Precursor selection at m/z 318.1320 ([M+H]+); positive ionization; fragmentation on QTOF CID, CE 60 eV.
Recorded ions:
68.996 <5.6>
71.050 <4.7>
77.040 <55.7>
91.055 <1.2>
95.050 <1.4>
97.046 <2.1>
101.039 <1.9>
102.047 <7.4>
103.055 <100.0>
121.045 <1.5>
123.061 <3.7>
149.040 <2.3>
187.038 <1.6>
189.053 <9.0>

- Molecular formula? C15H18F3NO3
- What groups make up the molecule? amide, benzene ring, trifluoromethyl
- Please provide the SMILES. C(F)(F)(F)Oc1ccc(C(C)NC(=O)CC2CCCO2)cc1
